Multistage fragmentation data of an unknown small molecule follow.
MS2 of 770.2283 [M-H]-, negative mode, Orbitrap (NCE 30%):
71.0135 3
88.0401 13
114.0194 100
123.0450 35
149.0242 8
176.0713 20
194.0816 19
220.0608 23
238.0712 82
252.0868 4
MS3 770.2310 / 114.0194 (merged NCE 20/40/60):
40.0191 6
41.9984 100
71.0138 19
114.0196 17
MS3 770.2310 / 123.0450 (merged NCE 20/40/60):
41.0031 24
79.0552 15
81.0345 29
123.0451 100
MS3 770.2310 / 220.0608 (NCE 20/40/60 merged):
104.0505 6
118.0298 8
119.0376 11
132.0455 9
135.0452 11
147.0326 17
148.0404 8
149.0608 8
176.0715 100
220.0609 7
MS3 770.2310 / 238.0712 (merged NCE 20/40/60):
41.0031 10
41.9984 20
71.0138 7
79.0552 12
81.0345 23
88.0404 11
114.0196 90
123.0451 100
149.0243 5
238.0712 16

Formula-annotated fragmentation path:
C37H40NO17-, minus C33H36O14 gives C4H4NO3-
C37H40NO17-, minus C30H33NO15 gives C7H7O2-
C37H40NO17-, minus C26H30O13 gives C11H10NO4-
C37H40NO17-, minus C26H28O12 gives C11H12NO5-
{"formula": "C37H41NO17", "class": "Tannins / Hydrolyzable tannins", "smiles": "COc1cc(C)c(C(=O)Oc2cc(C)c(C(=O)Oc3cc(C)c(C(=O)NC(C)C(=O)O)c(O)c3)c(OC3OC(CO)C(O)C(O)C3OC(C)=O)c2)c(OC)c1", "name": "Amidepsine H"}
